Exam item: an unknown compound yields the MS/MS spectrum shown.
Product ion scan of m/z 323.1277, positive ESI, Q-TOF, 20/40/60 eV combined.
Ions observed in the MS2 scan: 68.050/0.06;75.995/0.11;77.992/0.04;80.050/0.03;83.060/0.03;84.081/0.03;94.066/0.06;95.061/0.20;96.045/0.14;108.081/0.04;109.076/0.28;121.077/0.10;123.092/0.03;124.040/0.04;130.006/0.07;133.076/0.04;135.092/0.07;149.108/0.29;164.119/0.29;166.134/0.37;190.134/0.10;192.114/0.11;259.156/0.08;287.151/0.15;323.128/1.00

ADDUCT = [M+H]+
FORMULA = C15H19ClN4O2
SMILES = Cc1noc(Cl)c1CC(=O)N1CCC(c2ccn(C)n2)CC1
